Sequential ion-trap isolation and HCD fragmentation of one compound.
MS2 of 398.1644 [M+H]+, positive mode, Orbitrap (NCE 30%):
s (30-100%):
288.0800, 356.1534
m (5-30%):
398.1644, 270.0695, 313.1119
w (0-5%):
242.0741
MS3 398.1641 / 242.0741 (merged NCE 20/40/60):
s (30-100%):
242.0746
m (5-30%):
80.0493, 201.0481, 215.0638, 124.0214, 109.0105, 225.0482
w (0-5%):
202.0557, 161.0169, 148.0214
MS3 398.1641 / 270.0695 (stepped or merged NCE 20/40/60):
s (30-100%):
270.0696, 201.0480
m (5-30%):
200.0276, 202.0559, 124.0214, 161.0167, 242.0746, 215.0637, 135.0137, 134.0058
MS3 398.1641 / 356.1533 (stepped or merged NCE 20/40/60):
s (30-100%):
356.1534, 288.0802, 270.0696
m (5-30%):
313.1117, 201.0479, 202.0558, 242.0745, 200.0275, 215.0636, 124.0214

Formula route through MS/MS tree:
C20H24N5O2S+, minus C7H12N2O2 gives C13H12N3S+
C20H24N5O2S+, minus C6H12N2O gives C14H12N3OS+
C20H24N5O2S+, minus C2H2O gives C18H22N5OS+
- Chemical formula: C20H23N5O2S
- Candidate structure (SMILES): c1(C(=O)N2CCN(C(C)=O)CC2)cc(C(C)C)n(-c2nc3ccccc3s2)n1
